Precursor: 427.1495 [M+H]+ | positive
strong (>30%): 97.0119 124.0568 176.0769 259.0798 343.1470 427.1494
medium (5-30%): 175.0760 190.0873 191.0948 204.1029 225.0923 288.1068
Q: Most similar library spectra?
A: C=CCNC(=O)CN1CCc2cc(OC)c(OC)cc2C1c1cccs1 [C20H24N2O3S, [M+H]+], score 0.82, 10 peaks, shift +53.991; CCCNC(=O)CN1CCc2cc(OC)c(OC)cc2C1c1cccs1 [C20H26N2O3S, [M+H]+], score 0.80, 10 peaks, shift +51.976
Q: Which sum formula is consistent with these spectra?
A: C23H23FN2O3S
Q: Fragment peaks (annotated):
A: 124.0568 C7H7FN+
Q: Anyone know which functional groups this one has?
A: amide, methoxy, tertiary amine, benzene ring, thiophene, aryl fluoride
Q: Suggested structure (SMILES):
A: COc1cc2c(cc1OC)C(c1cccs1)N(CC(=O)Nc1ccccc1F)CC2
Q: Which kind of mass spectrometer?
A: Bruker timsTOF Pro 2
Q: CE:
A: stepped 20/40/60 eV
Q: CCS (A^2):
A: 203.7
